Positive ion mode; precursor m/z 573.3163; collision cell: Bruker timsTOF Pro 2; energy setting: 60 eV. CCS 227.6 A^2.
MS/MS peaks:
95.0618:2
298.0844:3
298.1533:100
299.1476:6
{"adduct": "[2M+Na]+", "formula": "C15H21N3O2", "precursor_ion": "C30H42N6NaO4+", "fragments": "298.1533 C15H21N3NaO2+", "groups": "amide, pyridine, pyrrolidine", "smiles": "CCN(CC)C(=O)C1CCCN1C(=O)c1ccccn1"}
